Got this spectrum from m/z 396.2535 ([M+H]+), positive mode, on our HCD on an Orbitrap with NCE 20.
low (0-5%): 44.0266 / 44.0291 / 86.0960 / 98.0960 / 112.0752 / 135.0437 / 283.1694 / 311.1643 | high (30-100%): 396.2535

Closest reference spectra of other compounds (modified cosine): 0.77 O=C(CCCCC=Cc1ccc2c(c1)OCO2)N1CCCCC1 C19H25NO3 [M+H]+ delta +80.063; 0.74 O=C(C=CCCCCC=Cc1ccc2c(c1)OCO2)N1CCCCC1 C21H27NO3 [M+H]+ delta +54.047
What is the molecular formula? C25H33NO3
Loss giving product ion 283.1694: C6H11NO
Give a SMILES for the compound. O=C(C=CC=CCCCCCCC=Cc1ccc2c(c1)OCO2)N1CCCCC1
Compound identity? Piperchabamide c
Which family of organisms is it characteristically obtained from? Piperaceae
